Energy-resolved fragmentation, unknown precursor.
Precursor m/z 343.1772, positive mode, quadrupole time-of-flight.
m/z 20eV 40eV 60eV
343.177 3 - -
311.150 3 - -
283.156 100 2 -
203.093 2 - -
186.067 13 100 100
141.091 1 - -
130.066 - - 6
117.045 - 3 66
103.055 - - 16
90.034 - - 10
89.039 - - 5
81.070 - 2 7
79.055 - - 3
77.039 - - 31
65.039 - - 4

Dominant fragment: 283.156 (C16H19N4O+) at low energy, 186.067 (C10H8N3O+) at high energy.
Which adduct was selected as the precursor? [M+H]+. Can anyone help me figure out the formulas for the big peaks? 283.156 C16H19N4O+; 186.067 C10H8N3O+; 103.055 C8H7+; 90.034 C6H4N+; 77.039 C6H5+. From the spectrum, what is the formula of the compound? C18H22N4O3. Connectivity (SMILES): COC(=O)C1(NC(=O)c2nn(-c3ccccc3)nc2C)CCCCC1. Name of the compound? methyl 1-(5-methyl-2-phenyl-2H-1,2,3-triazole-4-amido)cyclohexane-1-carboxylate.
